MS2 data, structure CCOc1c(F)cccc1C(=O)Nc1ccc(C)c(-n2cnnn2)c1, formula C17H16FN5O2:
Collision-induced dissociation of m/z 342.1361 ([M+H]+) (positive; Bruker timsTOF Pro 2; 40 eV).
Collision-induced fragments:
83.0298  8.1
91.0551  5.4
109.0454  3.7
111.0249  7.9
111.0611  2.5
119.0529  2.4
131.0611  2.8
133.0644  7.1
139.0197  100.0
139.0563  15.5
146.0724  2.6
147.0795  2.5
148.0879  17.3
149.0411  6.8
167.0512  6.8
202.0734  3.6
244.0770  2.1
Collision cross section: 188.0
